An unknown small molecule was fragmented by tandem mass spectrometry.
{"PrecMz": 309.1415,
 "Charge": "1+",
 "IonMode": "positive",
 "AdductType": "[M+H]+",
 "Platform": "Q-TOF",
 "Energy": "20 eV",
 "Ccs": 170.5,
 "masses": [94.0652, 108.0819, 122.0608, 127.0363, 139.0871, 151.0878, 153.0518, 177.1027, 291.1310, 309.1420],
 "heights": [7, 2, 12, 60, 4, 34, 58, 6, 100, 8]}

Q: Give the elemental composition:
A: C16H18F2N2O2
Q: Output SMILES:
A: N#CC1(C(=O)NCC(O)Cc2ccc(F)cc2F)CCCC1
Q: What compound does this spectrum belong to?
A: 1-cyano-N-[3-(2,4-difluorophenyl)-2-hydroxypropyl]cyclopentane-1-carboxamide
